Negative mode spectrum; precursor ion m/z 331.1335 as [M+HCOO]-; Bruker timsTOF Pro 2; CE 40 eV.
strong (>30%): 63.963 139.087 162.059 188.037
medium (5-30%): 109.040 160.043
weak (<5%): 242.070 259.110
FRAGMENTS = 162.059 C6H12NO2S-; 139.087 C7H11N2O-; 63.963 O2S-
FORMULA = C13H22N2O3S
GROUPS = sulfone, urea, alkyne
SMILES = C#CC(NC(=O)NCC1CCS(=O)(=O)CC1)C(C)C
